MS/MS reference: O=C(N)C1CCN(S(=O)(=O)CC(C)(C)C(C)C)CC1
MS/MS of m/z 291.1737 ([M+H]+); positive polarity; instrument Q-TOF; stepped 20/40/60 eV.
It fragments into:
**strong, > 30 %** 84.081 [C5H10N+] 112.076 [C6H10NO+] 129.103 [C6H13N2O+] 175.054 [C6H11N2O2S+] 246.152 [C12H24NO2S+] 274.148 [C13H24NO3S+]
**medium, 5–30 %** 82.065 [C5H8N+] 94.066 [C6H8N+] 112.022 [C5H6NS+] 148.043 [C5H10NO2S+] 157.043 [C6H9N2OS+] 291.173 [C13H27N2O3S+]
CCS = 167.5
